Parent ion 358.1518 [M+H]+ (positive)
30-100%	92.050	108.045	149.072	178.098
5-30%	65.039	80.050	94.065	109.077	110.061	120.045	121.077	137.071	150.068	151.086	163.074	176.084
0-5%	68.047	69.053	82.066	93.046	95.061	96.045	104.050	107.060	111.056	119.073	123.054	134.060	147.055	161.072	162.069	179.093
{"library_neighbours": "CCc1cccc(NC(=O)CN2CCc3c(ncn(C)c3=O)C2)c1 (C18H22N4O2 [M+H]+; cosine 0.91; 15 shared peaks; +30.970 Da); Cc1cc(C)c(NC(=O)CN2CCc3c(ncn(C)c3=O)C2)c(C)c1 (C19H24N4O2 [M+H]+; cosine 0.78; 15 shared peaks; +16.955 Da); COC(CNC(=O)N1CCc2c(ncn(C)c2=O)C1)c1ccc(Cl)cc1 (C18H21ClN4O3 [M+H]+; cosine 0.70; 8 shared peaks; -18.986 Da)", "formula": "C17H19N5O4", "smiles": "CN(C(=O)CN1CCc2c(ncn(C)c2=O)C1)c1ccc([N+](=O)[O-])cc1", "instrument": "Bruker timsTOF Pro 2", "collision_energy": "60 eV", "ccs": "189.4"}
